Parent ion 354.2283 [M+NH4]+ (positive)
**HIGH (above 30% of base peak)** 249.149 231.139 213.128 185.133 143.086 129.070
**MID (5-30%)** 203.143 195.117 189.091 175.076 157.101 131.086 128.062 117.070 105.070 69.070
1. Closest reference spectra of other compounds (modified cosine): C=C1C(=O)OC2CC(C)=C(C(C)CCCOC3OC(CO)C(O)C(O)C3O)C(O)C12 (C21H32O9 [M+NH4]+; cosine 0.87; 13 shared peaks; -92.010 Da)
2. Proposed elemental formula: C19H28O5
3. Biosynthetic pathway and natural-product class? Terpenoids > Sesquiterpenoids
4. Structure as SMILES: C=C1C(=O)OC2CC(C)=C(C(C)CCCO)C(OC(=O)C(C)C)C12
5. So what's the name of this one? 6-O-Isobutyrylbritannilactone
6. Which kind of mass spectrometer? Orbitrap ID-X
7. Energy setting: NCE 15/20/60 merged
